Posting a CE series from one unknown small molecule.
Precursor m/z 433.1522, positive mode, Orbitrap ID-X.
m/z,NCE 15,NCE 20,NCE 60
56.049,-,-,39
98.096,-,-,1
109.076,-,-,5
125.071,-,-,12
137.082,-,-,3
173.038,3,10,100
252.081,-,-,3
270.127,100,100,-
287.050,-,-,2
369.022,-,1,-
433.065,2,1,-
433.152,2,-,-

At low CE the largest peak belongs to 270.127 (C12H20N3O2S+); by high CE, 173.038 (C6H9N2O2S+) is largest.
1. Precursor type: [M+H]+
2. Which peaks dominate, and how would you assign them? 270.127 C12H20N3O2S+; 173.038 C6H9N2O2S+; 56.049 C3H6N+
3. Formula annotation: C18H23F3N4O3S
4. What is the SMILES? Cc1nn(C)c(C)c1S(=O)(=O)N1CCC(COc2cccc(C(F)(F)F)n2)CC1
